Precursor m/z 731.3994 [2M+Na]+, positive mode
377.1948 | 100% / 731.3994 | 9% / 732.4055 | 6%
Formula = C20H26N4O2
Fragments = 377.1948 C20H26N4NaO2+
Rdbe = 10
Instrument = Bruker timsTOF Pro 2
Collision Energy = 20 eV
Ccs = 270.2
